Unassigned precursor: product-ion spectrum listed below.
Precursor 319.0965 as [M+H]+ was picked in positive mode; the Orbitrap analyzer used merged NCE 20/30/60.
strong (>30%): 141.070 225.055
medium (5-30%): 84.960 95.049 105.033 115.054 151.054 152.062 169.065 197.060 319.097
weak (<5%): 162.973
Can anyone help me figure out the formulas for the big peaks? 225.055 C14H9O3+; 197.060 C13H9O2+; 105.033 C7H5O+. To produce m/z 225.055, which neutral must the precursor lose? C6H6O. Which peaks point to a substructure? 105.033 = benzoyl. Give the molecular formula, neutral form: C20H14O4. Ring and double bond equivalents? 14. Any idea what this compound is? phenolphthalein. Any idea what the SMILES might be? O=C1OC(c2ccc(O)cc2)(c2ccc(O)cc2)c2ccccc21.
